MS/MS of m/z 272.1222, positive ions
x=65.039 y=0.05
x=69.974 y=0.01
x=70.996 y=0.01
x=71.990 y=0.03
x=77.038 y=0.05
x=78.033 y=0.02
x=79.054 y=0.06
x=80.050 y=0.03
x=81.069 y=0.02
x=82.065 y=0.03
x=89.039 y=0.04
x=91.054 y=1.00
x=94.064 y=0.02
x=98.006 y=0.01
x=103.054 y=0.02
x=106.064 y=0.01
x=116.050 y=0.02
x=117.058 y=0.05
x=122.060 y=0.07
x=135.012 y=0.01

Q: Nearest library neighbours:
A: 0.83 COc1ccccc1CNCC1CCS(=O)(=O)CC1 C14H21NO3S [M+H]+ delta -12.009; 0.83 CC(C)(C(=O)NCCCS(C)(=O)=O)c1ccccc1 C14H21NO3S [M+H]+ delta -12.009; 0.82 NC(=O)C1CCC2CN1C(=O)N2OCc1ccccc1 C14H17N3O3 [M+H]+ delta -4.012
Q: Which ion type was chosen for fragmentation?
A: [M+H-NH3]+
Q: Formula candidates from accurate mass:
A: C15H20N4S (+2.1 ppm), C14H22ClFN2O (+3.5 ppm), C17H21ClN2 (+7.4 ppm), C12H24N4S2 (-9.6 ppm); 19 CHNOPSFCl formulas within 10 ppm
Q: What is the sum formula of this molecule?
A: C15H20N4S
Q: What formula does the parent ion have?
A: C15H18N3S+
Q: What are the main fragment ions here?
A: 91.054 C7H7+, 89.039 C7H5+, 79.054 C6H7+, 77.038 C6H5+, 65.039 C5H5+
Q: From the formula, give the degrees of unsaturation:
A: 8
Q: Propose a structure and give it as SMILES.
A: CC1(CN)CCN(c2nnc(Cc3ccccc3)s2)C1
Q: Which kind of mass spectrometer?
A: Bruker timsTOF Pro 2
Q: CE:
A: 60 eV
Q: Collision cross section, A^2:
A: 164.1
